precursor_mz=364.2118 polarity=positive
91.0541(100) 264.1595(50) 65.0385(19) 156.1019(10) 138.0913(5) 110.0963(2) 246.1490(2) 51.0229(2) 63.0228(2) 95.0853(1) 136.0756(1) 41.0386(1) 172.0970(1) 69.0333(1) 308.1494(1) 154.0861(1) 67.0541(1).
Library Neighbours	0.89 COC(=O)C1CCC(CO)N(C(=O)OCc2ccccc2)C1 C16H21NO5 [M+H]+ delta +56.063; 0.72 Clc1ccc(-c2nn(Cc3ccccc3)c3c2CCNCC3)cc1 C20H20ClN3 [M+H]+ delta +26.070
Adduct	[M+H]+
Formula	C20H29NO5
Neutral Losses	C5H8O2 (a Boc group, as isobutene + CO2) to 264.1595
Smiles	c1ccc(COC(=O)C(C)C(O)C2CCCN2C(=O)OC(C)(C)C)cc1
Instrument	Orbitrap ID-X, MSn scans merged into one pseudo-MS2
Collision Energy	merged NCE 15/20/40/60
